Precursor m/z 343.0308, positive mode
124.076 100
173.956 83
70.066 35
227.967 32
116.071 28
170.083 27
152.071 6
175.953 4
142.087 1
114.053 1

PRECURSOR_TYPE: [M+H]+. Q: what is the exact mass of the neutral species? 342.0215. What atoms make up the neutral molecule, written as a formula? C13H15BrN2O4. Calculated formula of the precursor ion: C13H16BrN2O4+. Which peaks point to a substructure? 70.066 = pyrrolinium (proline/pyrrolidine immonium). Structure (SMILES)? O=C(O)C1CCCN1C(=O)CCn1cc(Br)ccc1=O. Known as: (2R)-1-[3-(5-bromo-2-oxo-1,2-dihydropyridin-1-yl)propanoyl]pyrrolidine-2-carboxylic acid. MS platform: Bruker timsTOF Pro 2. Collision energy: 40 eV. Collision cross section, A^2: 166.4.
